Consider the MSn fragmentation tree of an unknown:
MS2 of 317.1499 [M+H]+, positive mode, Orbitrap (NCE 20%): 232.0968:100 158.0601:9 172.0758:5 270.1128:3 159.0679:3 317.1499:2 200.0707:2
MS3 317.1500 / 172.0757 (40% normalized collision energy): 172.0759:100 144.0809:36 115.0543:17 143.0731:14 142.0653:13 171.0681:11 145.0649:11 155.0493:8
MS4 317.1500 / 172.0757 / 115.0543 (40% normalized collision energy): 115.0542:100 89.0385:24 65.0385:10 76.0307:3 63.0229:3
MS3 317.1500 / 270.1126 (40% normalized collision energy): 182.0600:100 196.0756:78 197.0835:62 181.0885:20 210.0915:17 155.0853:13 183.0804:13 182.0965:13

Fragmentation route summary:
C17H21N2O4+, minus C6H11NO3 gives C11H10NO+, minus C2H3NO gives C9H7+
C17H21N2O4+, minus CH5NO gives C16H16NO3+
Deduce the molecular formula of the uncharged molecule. C17H20N2O4. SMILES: CC(CN)C(=O)Nc1ccc(OCC(=O)OC)c2ccccc12.
